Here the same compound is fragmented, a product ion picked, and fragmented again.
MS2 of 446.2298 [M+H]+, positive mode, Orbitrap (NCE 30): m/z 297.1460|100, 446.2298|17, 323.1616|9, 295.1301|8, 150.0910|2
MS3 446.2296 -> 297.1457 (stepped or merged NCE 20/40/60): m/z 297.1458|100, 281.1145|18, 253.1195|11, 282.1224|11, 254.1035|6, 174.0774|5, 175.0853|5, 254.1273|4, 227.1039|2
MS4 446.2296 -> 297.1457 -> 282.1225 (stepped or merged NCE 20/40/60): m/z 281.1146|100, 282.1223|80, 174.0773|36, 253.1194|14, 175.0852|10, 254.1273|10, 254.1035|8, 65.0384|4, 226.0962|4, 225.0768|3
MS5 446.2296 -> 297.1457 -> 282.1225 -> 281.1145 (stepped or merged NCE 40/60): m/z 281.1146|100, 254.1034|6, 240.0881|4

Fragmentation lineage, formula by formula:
C24H28N7O2+ -(C9H11NO)-> C15H17N6O+ -(CH3)-> C14H14N6O+ -(H)-> C14H13N6O+
FORMULA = C24H27N7O2
SMILES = COc1cccc(Nc2nc(N3CCN(c4ccccc4OC)CC3)nc3c2cnn3C)c1
